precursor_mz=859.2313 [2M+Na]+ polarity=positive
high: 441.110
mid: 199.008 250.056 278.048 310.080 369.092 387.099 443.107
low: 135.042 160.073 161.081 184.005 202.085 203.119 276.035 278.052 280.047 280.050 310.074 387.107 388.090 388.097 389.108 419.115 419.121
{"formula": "C20H22N2O6S", "rdbe": "11", "smiles": "COC(=O)c1ccccc1S(=O)(=O)N1CCC(C(=O)Nc2cccc(O)c2)CC1", "instrument": "Bruker timsTOF Pro 2", "collision_energy": "60 eV", "ccs": "283.2"}
